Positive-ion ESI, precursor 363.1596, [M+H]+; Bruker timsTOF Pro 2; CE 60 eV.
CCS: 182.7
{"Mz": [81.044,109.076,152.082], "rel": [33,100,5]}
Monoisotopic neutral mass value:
362.1510
Based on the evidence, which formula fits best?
C18H23ClN4O2
Annotate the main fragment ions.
152.082 C7H10N3O+, 109.076 C6H9N2+, 81.044 C4H5N2+
Rings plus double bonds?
9
What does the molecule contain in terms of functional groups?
urea, benzene ring, morpholine, imidazole, aryl chloride
Enter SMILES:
CCn1ccnc1CNC(=O)N1CCOC(c2cccc(Cl)c2)C1C
